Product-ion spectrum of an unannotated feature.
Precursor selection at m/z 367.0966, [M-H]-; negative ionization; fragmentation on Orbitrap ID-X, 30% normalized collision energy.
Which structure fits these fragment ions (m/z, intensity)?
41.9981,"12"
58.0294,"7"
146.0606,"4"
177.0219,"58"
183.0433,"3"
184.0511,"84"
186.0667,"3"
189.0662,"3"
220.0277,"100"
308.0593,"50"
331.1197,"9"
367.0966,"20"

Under [M-H]-, neutral M equals 367.0966 + 1.0073 = 368.1039 Da.
Formula: C19H17ClN4O2, -0.3 ppm, RDBE 13 (one of 66 candidates at 5 ppm).
Annotated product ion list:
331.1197 C19H15N4O2-, loss of hydrogen chloride (ClH)
308.0593 C17H11ClN3O-, loss of C2H5NO
220.0277 C10H7ClN3O-, loss of C9H9NO
186.0667 C10H8N3O-, loss of C9H8ClNO
184.0511 C10H6N3O-, loss of C9H10ClNO
177.0219 C9H6ClN2-, loss of C10H10N2O2
146.0606 C9H8NO-, loss of C10H8ClN3O
58.0294 C2H4NO-, loss of C17H12ClN3O
41.9981 CNO-, loss of C18H16ClN3O; cyanate
Explained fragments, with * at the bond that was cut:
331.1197 *c1ccccc1-c1[nH]ncc1C(=O)NC(CC(N)=O)c1ccccc1
308.0593 *C(NC(=O)c1cn[nH]c1-c1ccccc1Cl)c1ccccc1
220.0277 *NC(=O)c1cn[nH]c1-c1ccccc1Cl
186.0667 *NC(=O)c1cn[nH]c1-c1ccccc1*
All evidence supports C19H17ClN4O2 with the connectivity NC(=O)CC(NC(=O)c1cn[nH]c1-c1ccccc1Cl)c1ccccc1.
